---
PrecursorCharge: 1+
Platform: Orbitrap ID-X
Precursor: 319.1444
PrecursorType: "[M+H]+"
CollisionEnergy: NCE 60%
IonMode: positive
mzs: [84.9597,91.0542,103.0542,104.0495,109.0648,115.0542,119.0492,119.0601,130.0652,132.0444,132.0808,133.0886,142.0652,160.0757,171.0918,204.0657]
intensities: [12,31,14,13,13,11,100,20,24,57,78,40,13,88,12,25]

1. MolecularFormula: C20H18N2O2
2. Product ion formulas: 160.0757 C10H10NO+, 133.0886 C9H11N+, 132.0808 C9H10N+, 132.0444 C8H6NO+, 91.0542 C7H7+
3. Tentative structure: Cc1ccc(-c2cc(C(=O)N3CCCc4ccccc43)no2)cc1
